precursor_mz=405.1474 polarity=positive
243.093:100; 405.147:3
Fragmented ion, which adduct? [M+H]+. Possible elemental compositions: C21H17FN6O2 (+1.0 ppm), C21H25O6P (+3.1 ppm), C16H26ClN4O4P (+5.2 ppm); 160 CHNOPSFCl formulas within 10 ppm. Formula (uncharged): C21H17FN6O2. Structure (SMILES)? O=C(Oc1ccc(-n2cnnn2)cc1)c1nn(-c2ccc(F)cc2)c2c1CCCC2. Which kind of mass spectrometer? Bruker timsTOF Pro 2. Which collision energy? 20 eV. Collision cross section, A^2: 207.5.
